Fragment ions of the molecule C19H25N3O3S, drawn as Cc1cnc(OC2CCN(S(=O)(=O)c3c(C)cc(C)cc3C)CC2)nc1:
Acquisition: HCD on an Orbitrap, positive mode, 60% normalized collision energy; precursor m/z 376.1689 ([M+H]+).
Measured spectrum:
82.065/0.07 <C5H8N+>
91.054/0.14
111.055/0.21 <C5H7N2O+>
117.070/0.05 <C9H9+>
119.085/1.00 <C9H11+>
137.096/0.13
147.091/0.07 <C9H11N2+>
